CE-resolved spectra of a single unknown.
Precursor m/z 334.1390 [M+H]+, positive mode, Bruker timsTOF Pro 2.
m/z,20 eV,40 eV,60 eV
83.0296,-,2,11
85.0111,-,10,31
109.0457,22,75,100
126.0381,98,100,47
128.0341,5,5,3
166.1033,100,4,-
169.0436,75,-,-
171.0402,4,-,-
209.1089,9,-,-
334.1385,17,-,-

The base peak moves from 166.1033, C10H13FN+, at the lowest energy to 109.0457, C7H6F+, at the highest.
Give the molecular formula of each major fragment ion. 169.0436 C7H9N2OS+, 166.1033 C10H13FN+, 109.0457 C7H6F+. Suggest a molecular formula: C17H20FN3OS. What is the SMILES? Cc1nc(C(C)NC(=O)N(Cc2ccccc2F)C2CC2)cs1.
